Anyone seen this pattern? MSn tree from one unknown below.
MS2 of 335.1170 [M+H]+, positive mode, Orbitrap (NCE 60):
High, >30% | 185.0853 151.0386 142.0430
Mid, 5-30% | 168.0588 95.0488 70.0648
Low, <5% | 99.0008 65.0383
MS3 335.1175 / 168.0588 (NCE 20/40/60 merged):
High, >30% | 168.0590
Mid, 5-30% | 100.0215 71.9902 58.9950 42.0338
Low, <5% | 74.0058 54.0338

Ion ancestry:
C15H19N4O3S+, minus C8H9NO3 gives C7H10N3S+
What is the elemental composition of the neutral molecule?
C15H18N4O3S
Assigned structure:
COc1ccc(C(=O)N2CCN(c3nnc(C)s3)CC2)c(O)c1
Which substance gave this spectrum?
5-methoxy-2-[4-(5-methyl-1,3,4-thiadiazol-2-yl)piperazine-1-carbonyl]phenol
